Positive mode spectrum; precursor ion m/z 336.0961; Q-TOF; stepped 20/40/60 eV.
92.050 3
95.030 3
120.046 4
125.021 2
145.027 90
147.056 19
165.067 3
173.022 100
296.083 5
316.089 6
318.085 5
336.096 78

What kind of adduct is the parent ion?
[M+H]+
Provide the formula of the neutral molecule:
C16H12F3N3O2
MS2 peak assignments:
318.085 C16H11F3N3O+; 316.089 C16H12F2N3O2+; 296.083 C16H11FN3O2+; 173.022 C8H4F3O+; 145.027 C7H4F3+
Structure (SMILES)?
Cc1oc2ncnc(NC(=O)c3ccccc3C(F)(F)F)c2c1C
